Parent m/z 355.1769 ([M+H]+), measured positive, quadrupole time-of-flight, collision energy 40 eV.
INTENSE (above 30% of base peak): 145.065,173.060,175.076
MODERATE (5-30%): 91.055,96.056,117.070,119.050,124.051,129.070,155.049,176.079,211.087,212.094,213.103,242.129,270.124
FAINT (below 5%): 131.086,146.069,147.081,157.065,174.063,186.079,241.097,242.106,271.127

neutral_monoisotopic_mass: 354.1692
Parent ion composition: C19H23N4O3+
Major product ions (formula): 270.124 C15H16N3O2+; 242.129 C14H16N3O+; 212.094 C13H12N2O+; 175.076 C11H11O2+; 173.060 C11H9O2+; 145.065 C10H9O+; 129.070 C10H9+; 117.070 C9H9+
Composition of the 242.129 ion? C14H16N3O+
The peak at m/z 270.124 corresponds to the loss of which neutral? C4H7NO
Diagnostic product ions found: 91.055 = benzyl/tropylium
From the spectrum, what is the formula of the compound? C19H22N4O3
What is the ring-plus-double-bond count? 11
Predicted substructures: amide, benzene ring, pyrazole
Which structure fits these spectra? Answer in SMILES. O=C(Cn1cc(NC(=O)c2cccc(C3CCOC3)c2)cn1)NC1CC1
What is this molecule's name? N-{1-[(cyclopropylcarbamoyl)methyl]-1H-pyrazol-4-yl}-3-(oxolan-3-yl)benzamide
